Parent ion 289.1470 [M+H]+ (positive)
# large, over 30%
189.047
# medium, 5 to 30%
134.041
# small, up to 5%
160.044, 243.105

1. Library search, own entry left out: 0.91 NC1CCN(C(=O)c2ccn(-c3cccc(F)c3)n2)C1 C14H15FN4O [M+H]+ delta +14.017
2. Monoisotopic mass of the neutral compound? 288.1386
3. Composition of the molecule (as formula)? C15H17FN4O
4. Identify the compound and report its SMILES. C1NCCC1N(C)C(=O)c1ccn(-c2ccccc2F)n1
5. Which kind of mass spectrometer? Bruker timsTOF Pro 2
6. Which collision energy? 40 eV
